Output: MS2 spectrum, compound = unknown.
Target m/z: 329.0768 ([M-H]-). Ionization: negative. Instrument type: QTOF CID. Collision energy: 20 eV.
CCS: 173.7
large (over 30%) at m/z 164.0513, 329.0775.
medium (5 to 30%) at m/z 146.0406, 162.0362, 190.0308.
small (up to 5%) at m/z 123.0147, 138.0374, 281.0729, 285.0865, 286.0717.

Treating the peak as [M-H]- leaves a neutral of 329.0768 + 1.0073 = 330.0841 Da.
Of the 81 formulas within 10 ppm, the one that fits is C17H15FN2O2S (+0.8 ppm, RDBE 11).
Explained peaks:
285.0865 C16H14FN2S-, loss of CO2
190.0308 C10H5FNO2-, loss of C7H9NS
164.0513 C9H7FNO-, loss of C8H7NOS
162.0362 C9H5FNO-, loss of C8H9NOS
146.0406 C9H5FN-, loss of C8H9NO2S
Assigned: 7-fluoro-N-[2-(methylsulfanyl)phenyl]-2-oxo-1,2,3,4-tetrahydroquinoline-4-carboxamide / C17H15FN2O2S / CSc1ccccc1NC(=O)C1CC(=O)Nc2cc(F)ccc21
